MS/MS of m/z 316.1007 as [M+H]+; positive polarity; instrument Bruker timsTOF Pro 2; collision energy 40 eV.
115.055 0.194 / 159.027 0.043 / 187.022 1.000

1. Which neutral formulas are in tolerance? C12H20F3NOS2 (-1.3 ppm), C17H17NO3S (+1.6 ppm), C13H16F2N3O2P (-4.4 ppm); 50 CHNOPSFCl formulas within 10 ppm
2. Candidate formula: C17H17NO3S
3. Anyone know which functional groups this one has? ester, amide, methoxy, benzene ring, pyrrolidine, thiophene
4. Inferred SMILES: COC(=O)C1CCCN1C(=O)c1cc(-c2ccccc2)cs1
